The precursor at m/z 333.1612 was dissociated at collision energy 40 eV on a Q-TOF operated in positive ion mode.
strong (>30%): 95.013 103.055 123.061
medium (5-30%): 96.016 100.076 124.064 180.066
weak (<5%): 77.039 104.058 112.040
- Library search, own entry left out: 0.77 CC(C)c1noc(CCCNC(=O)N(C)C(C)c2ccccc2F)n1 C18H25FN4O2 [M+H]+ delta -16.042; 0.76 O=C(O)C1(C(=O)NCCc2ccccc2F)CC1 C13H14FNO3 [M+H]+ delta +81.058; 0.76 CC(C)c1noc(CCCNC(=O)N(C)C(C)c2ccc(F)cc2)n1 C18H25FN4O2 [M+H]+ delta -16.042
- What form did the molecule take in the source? [M+H]+
- Anyone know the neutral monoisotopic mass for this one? 332.1536
- Which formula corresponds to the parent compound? C18H21FN2O3
- Formula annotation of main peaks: 180.066 C9H10NO3+, 123.061 C8H8F+, 112.040 C5H6NO2+, 103.055 C8H7+, 100.076 C5H10NO+, 95.013 C5H3O2+, 77.039 C6H5+
- SMILES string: CC(c1ccc(F)cc1)N(C)C(=O)CCCNC(=O)c1ccco1
- So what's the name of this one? N-[1-(4-fluorophenyl)ethyl]-4-[(furan-2-yl)formamido]-N-methylbutanamide
